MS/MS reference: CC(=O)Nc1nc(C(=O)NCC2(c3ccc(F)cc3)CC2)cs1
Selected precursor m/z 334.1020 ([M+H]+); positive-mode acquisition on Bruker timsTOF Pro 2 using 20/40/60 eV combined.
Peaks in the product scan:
5-30%:
99.0012 / 101.0391
above 30% of base peak:
109.0453 / 121.0455 / 126.9964 / 149.0766 / 169.0074 / 186.0336
